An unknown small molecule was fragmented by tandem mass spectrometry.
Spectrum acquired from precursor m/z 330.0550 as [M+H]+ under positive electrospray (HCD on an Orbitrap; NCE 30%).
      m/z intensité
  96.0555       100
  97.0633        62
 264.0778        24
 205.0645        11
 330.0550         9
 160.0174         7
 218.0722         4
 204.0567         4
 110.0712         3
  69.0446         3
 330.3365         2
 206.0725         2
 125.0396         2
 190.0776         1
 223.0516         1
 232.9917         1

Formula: C12H12FN3O5S
Smiles: Cn1ccc(NS(=O)(=O)c2ccc(OCC(=O)O)c(F)c2)n1
